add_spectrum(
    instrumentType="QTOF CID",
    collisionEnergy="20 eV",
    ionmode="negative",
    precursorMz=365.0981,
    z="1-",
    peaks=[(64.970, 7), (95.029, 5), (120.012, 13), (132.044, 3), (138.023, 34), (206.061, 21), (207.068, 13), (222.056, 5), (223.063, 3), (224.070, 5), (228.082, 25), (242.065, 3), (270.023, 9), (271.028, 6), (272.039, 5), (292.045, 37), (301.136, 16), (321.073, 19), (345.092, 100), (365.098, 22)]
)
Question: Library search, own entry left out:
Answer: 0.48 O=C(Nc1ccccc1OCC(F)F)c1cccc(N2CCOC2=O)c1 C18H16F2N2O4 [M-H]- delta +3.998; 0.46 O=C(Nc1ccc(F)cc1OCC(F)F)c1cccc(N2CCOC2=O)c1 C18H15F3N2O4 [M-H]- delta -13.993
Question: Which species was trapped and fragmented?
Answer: [M-H]-
Question: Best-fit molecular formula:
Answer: C17H19FN2O4S
Question: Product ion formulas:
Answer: 345.092 C17H17N2O4S-; 321.073 C15H14FN2O3S-; 292.045 C14H11FNO3S-; 270.023 C14H8NO3S-; 228.082 C14H11FNO-; 206.061 C14H8NO-; 138.023 C3H8NO3S-; 120.012 C3H6NO2S-
Question: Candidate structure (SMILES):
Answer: CN(CCO)S(=O)(=O)c1ccccc1CNC(=O)c1ccccc1F
